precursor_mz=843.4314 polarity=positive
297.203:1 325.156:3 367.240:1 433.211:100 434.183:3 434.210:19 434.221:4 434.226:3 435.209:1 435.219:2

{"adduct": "[2M+Na]+", "formula": "C24H30N2O4", "smiles": "COc1ccc(C2CCCCCN2C(=O)C(C)NC(=O)OCc2ccccc2)cc1", "instrument": "Bruker timsTOF Pro 2", "collision_energy": "40 eV", "ccs": "284.3"}
